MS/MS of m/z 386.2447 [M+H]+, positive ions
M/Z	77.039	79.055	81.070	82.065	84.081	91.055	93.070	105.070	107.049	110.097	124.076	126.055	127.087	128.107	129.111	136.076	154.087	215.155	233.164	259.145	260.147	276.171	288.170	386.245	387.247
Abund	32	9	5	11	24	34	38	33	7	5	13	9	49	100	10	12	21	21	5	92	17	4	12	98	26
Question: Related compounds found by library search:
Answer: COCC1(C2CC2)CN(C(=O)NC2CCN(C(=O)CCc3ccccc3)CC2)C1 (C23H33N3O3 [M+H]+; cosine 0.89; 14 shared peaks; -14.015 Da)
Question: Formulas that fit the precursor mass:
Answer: C19H32FN3O4 (-0.7 ppm), C22H31N3O3 (+2.3 ppm), C20H30F3N3O (+8.6 ppm); 44 CHNOPSFCl formulas within 10 ppm
Question: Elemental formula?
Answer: C22H31N3O3
Question: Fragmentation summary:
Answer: 259.145 C15H19N2O2+, 128.107 C7H14NO+, 127.087 C6H11N2O+
Question: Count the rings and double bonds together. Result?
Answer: 9
Question: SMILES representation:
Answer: O=C(CCc1ccccc1)N1CCC(NC(=O)N2CCC3(CCO3)CC2)CC1
Question: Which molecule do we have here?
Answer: N-[1-(3-phenylpropanoyl)piperidin-4-yl]-1-oxa-7-azaspiro[3.5]nonane-7-carboxamide
Question: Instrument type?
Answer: Bruker timsTOF Pro 2
Question: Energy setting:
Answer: 20/40/60 eV combined
Question: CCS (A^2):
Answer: 186.2
